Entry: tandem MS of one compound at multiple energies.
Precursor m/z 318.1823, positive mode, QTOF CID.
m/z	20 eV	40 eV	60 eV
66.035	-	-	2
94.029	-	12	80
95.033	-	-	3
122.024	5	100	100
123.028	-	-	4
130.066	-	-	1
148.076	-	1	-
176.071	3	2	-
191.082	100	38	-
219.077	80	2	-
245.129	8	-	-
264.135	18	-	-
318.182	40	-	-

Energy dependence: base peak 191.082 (C10H11N2O2+) at low CE -> 122.024 (C6H4NO2+) at high CE.
{"adduct": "[M+H]+", "fragments": "264.135 C13H18N3O3+, 219.077 C11H11N2O3+, 191.082 C10H11N2O2+, 122.024 C6H4NO2+, 94.029 C5H4NO+", "formula": "C17H23N3O3", "smiles": "CN(C)C(=O)C1CCCN1C(=O)c1ccnc(OC2CCC2)c1"}
